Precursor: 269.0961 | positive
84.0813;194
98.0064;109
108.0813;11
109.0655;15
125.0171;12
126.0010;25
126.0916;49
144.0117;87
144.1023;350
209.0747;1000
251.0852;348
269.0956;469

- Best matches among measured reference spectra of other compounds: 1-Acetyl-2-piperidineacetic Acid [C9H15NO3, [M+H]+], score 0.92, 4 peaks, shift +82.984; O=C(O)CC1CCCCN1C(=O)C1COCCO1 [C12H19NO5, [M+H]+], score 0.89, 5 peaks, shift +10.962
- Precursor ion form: [M+H]+
- Formula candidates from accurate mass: C12H16N2O3S (+2.5 ppm), C9H15ClF2N4O (-5.3 ppm), C9H14F2N2O5 (+6.5 ppm); 28 CHNOPSFCl formulas within 10 ppm
- Molecular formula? C12H16N2O3S
- Exercise: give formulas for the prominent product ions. 251.0852 C12H15N2O2S+, 209.0747 C10H13N2OS+, 144.1023 C7H14NO2+, 126.0916 C7H12NO+, 98.0064 C4H4NS+, 84.0813 C5H10N+
- Predicted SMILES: O=C(O)CC1CCCCN1C(=O)Cc1cscn1
- Instrument: Bruker timsTOF Pro 2
- Energy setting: 20 eV
- Collision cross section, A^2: 157.5
